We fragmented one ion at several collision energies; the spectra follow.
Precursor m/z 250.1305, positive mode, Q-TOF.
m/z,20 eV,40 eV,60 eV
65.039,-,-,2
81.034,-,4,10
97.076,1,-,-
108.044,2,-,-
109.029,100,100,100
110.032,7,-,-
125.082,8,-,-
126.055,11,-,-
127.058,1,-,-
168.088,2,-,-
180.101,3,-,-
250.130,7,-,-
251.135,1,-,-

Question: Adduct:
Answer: [M+H]+
Question: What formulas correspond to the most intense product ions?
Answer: 126.055 C6H8NO2+; 109.029 C6H5O2+
Question: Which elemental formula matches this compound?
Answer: C11H15N5O2
Question: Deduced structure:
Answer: CCCC(NC(=O)c1occc1C)c1nnn[nH]1
